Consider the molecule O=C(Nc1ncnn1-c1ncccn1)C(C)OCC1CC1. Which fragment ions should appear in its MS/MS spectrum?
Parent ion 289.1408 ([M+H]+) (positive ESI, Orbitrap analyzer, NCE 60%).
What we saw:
{"m_z": [43.0179, 53.0386, 55.0542, 97.0396, 121.0509, 136.0618, 163.0727, 189.0884],
 "int": [3, 6, 100, 28, 80, 4, 43, 4],
 "ann": ["C2H3O+", "C4H5+", "C4H7+", "", "C5H5N4+", "", "C6H7N6+", "C8H9N6+"]}
